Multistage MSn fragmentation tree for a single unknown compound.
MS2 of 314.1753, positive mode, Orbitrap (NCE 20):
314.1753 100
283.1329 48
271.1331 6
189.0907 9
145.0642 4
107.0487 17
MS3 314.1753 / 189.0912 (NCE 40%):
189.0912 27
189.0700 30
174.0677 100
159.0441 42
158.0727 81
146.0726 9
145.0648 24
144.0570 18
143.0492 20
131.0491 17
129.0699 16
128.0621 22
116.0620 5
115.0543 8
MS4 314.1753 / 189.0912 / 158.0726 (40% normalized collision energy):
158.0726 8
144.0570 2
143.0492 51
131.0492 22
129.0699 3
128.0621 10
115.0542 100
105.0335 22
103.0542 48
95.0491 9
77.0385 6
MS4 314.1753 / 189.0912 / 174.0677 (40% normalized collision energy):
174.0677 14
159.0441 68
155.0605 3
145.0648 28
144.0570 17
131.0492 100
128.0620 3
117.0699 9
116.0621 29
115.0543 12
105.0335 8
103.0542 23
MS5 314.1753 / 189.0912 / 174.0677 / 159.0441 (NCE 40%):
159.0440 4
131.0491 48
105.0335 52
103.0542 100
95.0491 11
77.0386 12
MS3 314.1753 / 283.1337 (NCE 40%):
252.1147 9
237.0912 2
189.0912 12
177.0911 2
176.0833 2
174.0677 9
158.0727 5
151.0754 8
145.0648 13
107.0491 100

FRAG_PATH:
C19H24NO3+, minus C7H11NO gives C12H13O2+, minus CH3O gives C11H10O+
C19H24NO3+, minus C7H11NO gives C12H13O2+, minus CH3 gives C11H10O2+, minus CH3 gives C10H7O2+
C19H24NO3+, minus CH5N gives C18H19O3+
Adduct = [M+H]+
Formula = C19H23NO3
Smiles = COc1cc2c(cc1OC)C(Cc1ccc(O)cc1)N(C)CC2
Name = Armepavine
Reported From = Nelumbo nucifera, Berberis integerrima, Berberis turcomanica, Nelumbo lutea and 6 more
